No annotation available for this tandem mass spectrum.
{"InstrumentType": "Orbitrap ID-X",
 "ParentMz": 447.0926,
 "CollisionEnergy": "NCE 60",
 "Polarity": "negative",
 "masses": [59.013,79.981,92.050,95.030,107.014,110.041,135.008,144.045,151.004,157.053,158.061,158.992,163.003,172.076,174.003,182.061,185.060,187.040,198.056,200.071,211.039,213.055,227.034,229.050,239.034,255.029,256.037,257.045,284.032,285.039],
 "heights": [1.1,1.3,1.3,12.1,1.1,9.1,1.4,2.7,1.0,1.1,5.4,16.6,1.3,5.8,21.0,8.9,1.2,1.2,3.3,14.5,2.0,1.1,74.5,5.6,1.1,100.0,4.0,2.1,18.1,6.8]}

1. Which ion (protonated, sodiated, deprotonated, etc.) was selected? [M-H]-
2. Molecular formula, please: C21H20O11
3. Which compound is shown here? Astragalin
4. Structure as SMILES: O=c1c(OC2OC(CO)C(O)C(O)C2O)c(-c2ccc(O)cc2)oc2cc(O)cc(O)c12
